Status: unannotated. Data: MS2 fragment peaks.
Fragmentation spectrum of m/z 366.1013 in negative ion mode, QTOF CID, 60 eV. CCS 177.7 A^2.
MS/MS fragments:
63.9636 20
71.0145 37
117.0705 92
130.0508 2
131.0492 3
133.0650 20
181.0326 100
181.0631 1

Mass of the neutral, [M-H]- basis: 366.1013 + 1.0073 = 367.1086 Da
formula_candidates=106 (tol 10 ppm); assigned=C17H21NO6S; error=-1.0 ppm; rdbe=8
Fragment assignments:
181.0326 C9H9O2S-, loss of C8H11NO4
117.0705 C9H9-, loss of C8H11NO6S
71.0145 C3H3O2-, loss of C14H17NO4S
63.9636 O2S-, loss of C17H20NO4
Putative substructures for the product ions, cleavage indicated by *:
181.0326 *S(=O)(=O)c1ccc2c(c1)CCC2
117.0705 *c1ccc2c(c1)CCC2
71.0145 *CC(*)C(=O)O
The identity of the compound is O=C(CCS(=O)(=O)c1ccc2c(c1)CCC2)N1CCOCC1C(=O)O, formula C17H21NO6S.
